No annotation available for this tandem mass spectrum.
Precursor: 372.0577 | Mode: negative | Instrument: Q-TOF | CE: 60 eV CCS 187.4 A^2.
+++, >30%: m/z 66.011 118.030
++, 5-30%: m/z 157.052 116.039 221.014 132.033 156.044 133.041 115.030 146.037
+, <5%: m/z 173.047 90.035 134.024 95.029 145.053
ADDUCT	[M-H]-
FORMULA	C16H12FN5O3S
SMILES	O=C(NCc1ccccc1F)c1nc2n(n1)-c1ccccc1S(=O)(=O)N2
